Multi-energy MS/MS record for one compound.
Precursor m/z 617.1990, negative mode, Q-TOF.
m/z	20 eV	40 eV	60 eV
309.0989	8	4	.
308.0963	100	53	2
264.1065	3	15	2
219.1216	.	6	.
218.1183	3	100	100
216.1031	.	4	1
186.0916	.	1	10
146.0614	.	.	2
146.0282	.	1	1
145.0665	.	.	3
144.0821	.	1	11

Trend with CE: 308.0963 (C15H18NO4S-) dominant early, 218.1183 (C13H16NO2-) dominant late.
Q: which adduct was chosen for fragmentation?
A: [2M-H]-
Q: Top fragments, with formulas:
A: 308.0963 C15H18NO4S-; 264.1065 C14H18NO2S-; 218.1183 C13H16NO2-; 186.0916 C12H12NO-; 144.0821 C10H10N-
Q: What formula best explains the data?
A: C15H19NO4S
Q: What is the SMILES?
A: COc1ccccc1CCC(=O)NC1(C(=O)O)CCSC1
